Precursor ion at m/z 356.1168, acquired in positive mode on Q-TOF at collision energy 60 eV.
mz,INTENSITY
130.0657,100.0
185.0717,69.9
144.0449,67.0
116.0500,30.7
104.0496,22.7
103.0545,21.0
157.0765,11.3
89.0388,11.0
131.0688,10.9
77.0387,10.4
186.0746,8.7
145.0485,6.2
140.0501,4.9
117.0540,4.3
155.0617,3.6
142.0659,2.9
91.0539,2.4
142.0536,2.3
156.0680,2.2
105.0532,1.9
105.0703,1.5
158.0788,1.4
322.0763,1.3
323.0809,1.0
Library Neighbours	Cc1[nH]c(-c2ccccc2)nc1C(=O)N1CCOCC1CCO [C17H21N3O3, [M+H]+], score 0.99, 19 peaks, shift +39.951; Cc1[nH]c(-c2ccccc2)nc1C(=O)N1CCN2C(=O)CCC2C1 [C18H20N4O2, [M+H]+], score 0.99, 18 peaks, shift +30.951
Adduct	[M+H]+
Candidate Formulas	C10H20F3NO9 (+1.4 ppm), C19H18ClN3O2 (+2.2 ppm), C15H16F3N5S (+4.7 ppm), C15H22N3O3PS (-6.8 ppm); 84 CHNOPSFCl formulas within 10 ppm
Formula	C19H18ClN3O2
Smiles	COc1cc(Cl)c(C)cc1NC(=O)c1nc(-c2ccccc2)[nH]c1C
